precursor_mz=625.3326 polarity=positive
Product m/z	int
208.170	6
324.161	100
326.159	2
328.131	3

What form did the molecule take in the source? [2M+Na]+
Formula: C15H27NO3S
Determine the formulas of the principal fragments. 324.161 C15H27NNaO3S+, 208.170 C13H22NO+
SMILES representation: CCS(=O)(=O)CC(C)N(C)C(=O)CC1CC2CCC1C2
Identify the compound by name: 2-{bicyclo[2.2.1]heptan-2-yl}-N-[1-(ethanesulfonyl)propan-2-yl]-N-methylacetamide
Instrument: Bruker timsTOF Pro 2
CE: 40 eV
CCS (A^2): 243.2
